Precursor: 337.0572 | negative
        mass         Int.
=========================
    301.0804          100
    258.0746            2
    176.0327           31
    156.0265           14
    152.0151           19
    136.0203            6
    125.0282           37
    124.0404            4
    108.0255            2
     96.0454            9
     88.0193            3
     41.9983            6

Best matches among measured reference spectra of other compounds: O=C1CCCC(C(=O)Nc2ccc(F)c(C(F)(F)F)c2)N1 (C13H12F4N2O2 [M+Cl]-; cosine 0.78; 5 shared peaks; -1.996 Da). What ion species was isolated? [M+Cl]-. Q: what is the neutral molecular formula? C13H13F3N2O3. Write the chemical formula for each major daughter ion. 301.0804 C13H12F3N2O3-, 176.0327 C7H5F3NO-, 152.0151 C7H3FNO2-. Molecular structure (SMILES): O=C1CCCC(C(=O)Nc2ccc(OC(F)F)c(F)c2)N1. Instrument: Orbitrap ID-X, MSn scans merged into one pseudo-MS2. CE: merged NCE 15/20/40/60.
